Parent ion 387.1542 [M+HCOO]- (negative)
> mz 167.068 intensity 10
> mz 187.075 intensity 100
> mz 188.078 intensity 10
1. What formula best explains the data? C17H21F3N2O2
2. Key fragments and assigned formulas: 187.075 C10H10F3-; 167.068 C10H9F2-
3. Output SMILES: CC(C)(C(=O)NCCNC(=O)C1CC1)c1cccc(C(F)(F)F)c1
4. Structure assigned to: N-[2-(cyclopropylformamido)ethyl]-2-methyl-2-[3-(trifluoromethyl)phenyl]propanamide
5. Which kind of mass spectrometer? Bruker timsTOF Pro 2
6. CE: 40 eV
7. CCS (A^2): 188.5
